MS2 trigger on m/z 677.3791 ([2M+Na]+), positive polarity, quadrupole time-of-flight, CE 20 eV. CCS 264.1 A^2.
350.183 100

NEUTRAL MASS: 327.1947
FORMULA: C19H25N3O2
FRAGMENTS: 350.183 C19H25N3NaO2+
